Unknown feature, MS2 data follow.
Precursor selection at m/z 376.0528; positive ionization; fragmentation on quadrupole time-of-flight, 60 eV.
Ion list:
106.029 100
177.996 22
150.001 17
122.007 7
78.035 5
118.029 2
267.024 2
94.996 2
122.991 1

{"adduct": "[M+H]+", "neutral_mass": "375.0444", "precursor_ion": "C17H15ClN3O3S+", "fragments": "177.996 C8H4NO2S+; 150.001 C7H4NOS+; 122.007 C6H4NS+", "formula": "C17H14ClN3O3S", "rdbe": "12", "groups": "amide; benzene ring; furan; thiazole; aryl chloride", "smiles": "CN(C)C(=O)c1ccc(Cl)c(NC(=O)c2csc(-c3ccco3)n2)c1", "name": "N-[2-chloro-5-(dimethylcarbamoyl)phenyl]-2-(furan-2-yl)-1,3-thiazole-4-carboxamide"}
